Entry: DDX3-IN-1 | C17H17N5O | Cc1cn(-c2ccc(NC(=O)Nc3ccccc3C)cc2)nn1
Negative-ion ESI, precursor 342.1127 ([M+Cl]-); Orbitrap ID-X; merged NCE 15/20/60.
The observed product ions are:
[106.066, 4](C7H8N-) [130.053, 40](C8H6N2-) [173.083, 100](C9H9N4-) [306.135, 45](C17H16N5O-) [342.112, 8]
